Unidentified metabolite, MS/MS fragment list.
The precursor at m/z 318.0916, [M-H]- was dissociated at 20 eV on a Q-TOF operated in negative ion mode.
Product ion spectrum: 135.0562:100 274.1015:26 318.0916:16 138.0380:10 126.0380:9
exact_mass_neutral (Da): 319.0991. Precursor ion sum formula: C15H16N3O3S-. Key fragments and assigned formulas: 274.1015 C14H16N3OS-; 138.0380 C7H8NS-; 135.0562 C7H7N2O-. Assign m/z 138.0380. C7H8NS-. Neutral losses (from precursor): CO2 (carbon dioxide) to 274.1015. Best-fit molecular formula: C15H17N3O3S. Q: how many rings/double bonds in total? 9. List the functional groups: carboxylic acid; amide; pyridine; thiazole. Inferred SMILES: CCc1cnc(CCNC(=O)c2ccc(C(=O)O)c(C)n2)s1.
